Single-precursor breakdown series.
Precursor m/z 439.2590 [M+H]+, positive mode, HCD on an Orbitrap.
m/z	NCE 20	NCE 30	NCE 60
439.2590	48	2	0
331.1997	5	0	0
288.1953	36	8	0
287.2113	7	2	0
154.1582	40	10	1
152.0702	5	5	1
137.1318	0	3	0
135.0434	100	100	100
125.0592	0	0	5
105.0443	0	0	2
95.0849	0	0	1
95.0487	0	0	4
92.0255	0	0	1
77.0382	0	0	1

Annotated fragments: 288.1953 C18H26NO2+; 154.1582 C10H20N+; 135.0434 C8H7O2+. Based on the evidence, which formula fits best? C26H34N2O4. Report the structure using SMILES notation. COc1ccc(C(=O)NCC2(C)CC(NC(=O)c3ccc(OC)cc3)CC(C)(C)C2)cc1.
